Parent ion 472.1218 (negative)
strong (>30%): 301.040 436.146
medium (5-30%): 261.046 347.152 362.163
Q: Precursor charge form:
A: [M+Cl]-
Q: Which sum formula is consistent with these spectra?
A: C22H23N5O3S
Q: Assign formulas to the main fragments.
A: 436.146 C22H22N5O3S-; 301.040 C13H9N4O3S-
Q: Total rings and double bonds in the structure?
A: 14
Q: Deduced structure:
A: COc1cccc2cc(-c3nnc(SCC(=O)Nc4ccccc4C(C)C)n3N)oc12
Q: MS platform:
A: Orbitrap ID-X
Q: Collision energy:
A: NCE 20
